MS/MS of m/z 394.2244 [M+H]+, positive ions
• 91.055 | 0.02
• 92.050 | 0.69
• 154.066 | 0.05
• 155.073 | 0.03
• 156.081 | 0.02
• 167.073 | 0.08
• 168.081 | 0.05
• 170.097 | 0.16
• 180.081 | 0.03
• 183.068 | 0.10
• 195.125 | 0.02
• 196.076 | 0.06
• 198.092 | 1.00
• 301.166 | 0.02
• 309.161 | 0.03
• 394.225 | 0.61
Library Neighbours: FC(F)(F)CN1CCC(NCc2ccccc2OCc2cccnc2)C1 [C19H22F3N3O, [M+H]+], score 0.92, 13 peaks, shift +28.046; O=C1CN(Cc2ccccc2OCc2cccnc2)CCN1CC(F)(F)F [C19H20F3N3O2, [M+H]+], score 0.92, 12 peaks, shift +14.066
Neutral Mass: 393.2165
Candidate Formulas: C19H28FN5O3 (-1.3 ppm), C13H29FN9O2P (+1.4 ppm), C22H27N5O2 (+1.6 ppm), C22H32FNO2S (+8.5 ppm); 45 CHNOPSFCl formulas within 10 ppm
Formula: C22H27N5O2
Rdbe: 12
Name: N,N-dimethyl-5-[1-({2-[(pyridin-3-yl)methoxy]phenyl}methyl)piperidin-3-yl]-1,2,4-oxadiazol-3-amine
Smiles: CN(C)c1noc(C2CCCN(Cc3ccccc3OCc3cccnc3)C2)n1
Instrument: Bruker timsTOF Pro 2
Collision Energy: 20/40/60 eV combined
Ccs: 196.2
